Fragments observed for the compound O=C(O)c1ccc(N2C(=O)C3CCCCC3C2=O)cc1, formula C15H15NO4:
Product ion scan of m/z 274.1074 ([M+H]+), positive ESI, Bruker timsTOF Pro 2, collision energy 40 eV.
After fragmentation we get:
65.0385 <0.05> = C5H5+,
77.0387 <0.18> = C6H5+,
79.0543 <0.23> = C6H7+,
81.0700 <1.00> = C6H9+,
92.0492 <0.13> = C6H6N+,
94.0659 <0.10> = C6H8N+,
104.0500 <0.15> = C7H6N+,
108.0444 <0.13> = C6H6NO+,
109.0641 <0.09> = C7H9O+,
120.0449 <0.21> = C7H6NO+,
121.0287 <0.31> = C7H5O2+,
136.0393 <0.38> = C7H6NO2+,
148.0399 <0.35> = C8H6NO2+,
164.0344 <0.25> = C8H6NO3+,
200.1077 <0.08> = C13H14NO+
CCS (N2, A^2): 163.3
